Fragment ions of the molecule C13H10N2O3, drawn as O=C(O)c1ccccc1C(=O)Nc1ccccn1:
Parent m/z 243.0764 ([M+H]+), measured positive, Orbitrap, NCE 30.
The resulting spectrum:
TALL [over 30%]	95.0600 [C5H7N2+] 149.0231 [C8H5O3+] 225.0659 [C13H9N2O2+]
SHORT [up to 5%]	96.0440 130.0284 [C8H4NO+]
